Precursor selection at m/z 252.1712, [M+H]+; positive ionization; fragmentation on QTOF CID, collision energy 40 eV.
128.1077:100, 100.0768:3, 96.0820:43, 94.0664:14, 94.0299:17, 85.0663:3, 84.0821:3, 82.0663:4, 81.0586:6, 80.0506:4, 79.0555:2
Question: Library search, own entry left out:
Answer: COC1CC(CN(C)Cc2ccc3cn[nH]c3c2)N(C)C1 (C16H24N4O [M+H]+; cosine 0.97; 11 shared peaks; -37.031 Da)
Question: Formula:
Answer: C13H21N3O2
Question: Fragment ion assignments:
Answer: 128.1077 C7H14NO+; 96.0820 C6H10N+; 94.0299 C5H4NO+
Question: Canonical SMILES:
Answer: C1C(OC)CN(C)C1CN(C)C(=O)c1ccc[nH]1
